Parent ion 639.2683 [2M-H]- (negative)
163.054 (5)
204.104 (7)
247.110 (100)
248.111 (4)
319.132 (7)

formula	C16H20N2O5
fragments	319.132 C16H19N2O5-; 247.110 C13H15N2O3-; 204.104 C12H14NO2-
name	3-[1-(3-carbamoylphenyl)-N-[(oxolan-2-yl)methyl]formamido]propanoic acid
smiles	C1CCOC1CN(CCC(=O)O)C(=O)c1cccc(C(N)=O)c1
instrument	Bruker timsTOF Pro 2
collision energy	60 eV
ccs	241.2
